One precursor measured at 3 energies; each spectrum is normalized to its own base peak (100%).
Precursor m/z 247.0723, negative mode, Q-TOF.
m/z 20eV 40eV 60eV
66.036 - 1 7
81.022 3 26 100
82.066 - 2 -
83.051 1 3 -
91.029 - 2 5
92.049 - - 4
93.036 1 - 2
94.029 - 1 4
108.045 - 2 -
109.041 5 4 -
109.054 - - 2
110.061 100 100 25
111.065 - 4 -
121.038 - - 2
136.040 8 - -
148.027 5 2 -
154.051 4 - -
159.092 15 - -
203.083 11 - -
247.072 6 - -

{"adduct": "[M-H]-", "fragments": "203.083 C11H11N2O2-, 159.092 C10H11N2-, 110.061 C6H8NO-", "formula": "C12H12N2O4", "smiles": "Cc1oc(CNC(=O)c2ccc[nH]2)cc1C(=O)O"}
